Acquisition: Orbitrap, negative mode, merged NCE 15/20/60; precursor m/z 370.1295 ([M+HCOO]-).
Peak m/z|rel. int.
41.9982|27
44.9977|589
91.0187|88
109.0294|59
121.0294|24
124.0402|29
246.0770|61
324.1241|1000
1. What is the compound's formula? C19H19NO4
2. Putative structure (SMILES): C(O)(CNC(=O)c1ccc2c(c1)OCO2)(c1ccccc1)C1CC1
